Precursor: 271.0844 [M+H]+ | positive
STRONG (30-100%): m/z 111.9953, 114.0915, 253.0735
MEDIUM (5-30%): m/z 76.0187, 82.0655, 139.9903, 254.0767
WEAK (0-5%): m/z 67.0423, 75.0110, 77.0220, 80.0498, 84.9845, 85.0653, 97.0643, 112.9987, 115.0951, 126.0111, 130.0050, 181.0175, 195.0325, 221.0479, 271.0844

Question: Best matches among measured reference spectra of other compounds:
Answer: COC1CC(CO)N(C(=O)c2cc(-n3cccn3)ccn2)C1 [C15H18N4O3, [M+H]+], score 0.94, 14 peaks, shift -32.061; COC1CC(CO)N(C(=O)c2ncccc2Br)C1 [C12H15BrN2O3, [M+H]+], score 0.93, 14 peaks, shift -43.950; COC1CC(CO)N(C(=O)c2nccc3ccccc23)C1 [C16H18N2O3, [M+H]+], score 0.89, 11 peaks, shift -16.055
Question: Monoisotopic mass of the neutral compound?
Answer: 270.0771
Question: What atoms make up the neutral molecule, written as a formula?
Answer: C12H15ClN2O3
Question: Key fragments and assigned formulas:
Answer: 253.0735 C12H14ClN2O2+; 221.0479 C11H10ClN2O+; 139.9903 C6H3ClNO+; 114.0915 C6H12NO+; 111.9953 C5H3ClN+; 82.0655 C5H8N+; 80.0498 C5H6N+; 76.0187 C5H2N+
Question: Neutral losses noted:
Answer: H2O (water) to 253.0735
Question: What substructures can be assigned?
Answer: amide, alcohol, methoxy, pyridine, pyrrolidine, aryl chloride
Question: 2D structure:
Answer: COC1CC(CO)N(C(=O)c2ccc(Cl)cn2)C1
Question: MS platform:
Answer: Bruker timsTOF Pro 2
Question: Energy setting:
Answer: 20/40/60 eV combined
Question: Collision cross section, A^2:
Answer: 157.7
